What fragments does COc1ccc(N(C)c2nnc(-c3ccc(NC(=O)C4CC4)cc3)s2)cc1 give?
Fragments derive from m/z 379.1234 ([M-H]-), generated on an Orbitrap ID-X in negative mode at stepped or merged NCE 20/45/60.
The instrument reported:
Abundant (over 30%): 379.123,323.060 [C16H11N4O2S-],185.071,57.975
Less abundant (5 to 30%): 364.099 [C19H16N4O2S-],296.073,291.088,147.056,132.032,117.045
